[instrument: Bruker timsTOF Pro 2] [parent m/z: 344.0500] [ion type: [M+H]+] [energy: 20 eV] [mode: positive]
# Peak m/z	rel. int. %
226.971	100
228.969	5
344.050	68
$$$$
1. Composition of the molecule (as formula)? C14H18BrNO4
2. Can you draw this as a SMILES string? C1(CO)CN(Cc2cc3c(cc2Br)OCCO3)CC1O
3. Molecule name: 1-[(7-bromo-2,3-dihydro-1,4-benzodioxin-6-yl)methyl]-4-(hydroxymethyl)pyrrolidin-3-ol
